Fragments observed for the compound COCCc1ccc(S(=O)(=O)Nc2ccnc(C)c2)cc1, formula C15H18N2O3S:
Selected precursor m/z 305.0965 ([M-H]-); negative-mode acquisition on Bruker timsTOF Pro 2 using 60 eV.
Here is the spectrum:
tall (>30%): m/z 106.0539 [C6H6N2-] 107.0618 [C6H7N2-]
medium (5-30%): m/z 65.0143 105.0458 [C6H5N2-]
short (<5%): m/z 105.0499 195.0902 196.1001
